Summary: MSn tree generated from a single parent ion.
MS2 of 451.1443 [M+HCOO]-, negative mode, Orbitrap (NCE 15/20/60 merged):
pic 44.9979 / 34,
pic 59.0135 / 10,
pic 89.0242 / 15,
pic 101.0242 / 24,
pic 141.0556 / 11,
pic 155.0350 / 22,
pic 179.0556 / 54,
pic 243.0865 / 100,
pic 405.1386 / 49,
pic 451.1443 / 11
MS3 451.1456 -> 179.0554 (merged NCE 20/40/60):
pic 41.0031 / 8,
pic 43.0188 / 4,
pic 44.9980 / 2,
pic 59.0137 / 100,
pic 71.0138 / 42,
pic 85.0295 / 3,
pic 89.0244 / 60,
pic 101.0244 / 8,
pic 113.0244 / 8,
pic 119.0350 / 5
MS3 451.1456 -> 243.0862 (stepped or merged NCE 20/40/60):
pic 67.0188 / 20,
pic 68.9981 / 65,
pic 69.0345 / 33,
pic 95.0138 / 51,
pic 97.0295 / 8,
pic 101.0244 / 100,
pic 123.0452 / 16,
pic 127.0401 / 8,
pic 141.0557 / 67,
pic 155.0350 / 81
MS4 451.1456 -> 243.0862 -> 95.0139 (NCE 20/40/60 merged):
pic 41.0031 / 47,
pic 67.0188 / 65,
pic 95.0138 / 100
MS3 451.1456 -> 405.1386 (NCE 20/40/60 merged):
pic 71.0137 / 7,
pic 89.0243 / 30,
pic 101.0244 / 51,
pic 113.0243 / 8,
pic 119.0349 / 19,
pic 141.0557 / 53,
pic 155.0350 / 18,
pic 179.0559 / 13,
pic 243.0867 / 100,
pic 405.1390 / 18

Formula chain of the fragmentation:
C18H27O13- -(C12H16O7)-> C6H11O6-
C18H27O13- -(C7H12O7)-> C11H15O6- -(C6H12O4)-> C5H3O2-
C18H27O13- -(CH2O2)-> C17H25O11-
- Which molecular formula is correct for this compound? C17H26O11
- Which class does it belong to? Organic oxygen compounds > Organooxygen compounds > Carbohydrates and carbohydrate conjugates
- Structure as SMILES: OCC1OC(OC2OC=C(C(=O)OC)C3CC(O)OC(C)C23)C(O)C(O)C1O
- Which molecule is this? Morroniside
- Which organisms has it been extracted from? Lonicera tatarica, Lonicera japonica, Cornus officinalis, Lonicera periclymenum and 4 more
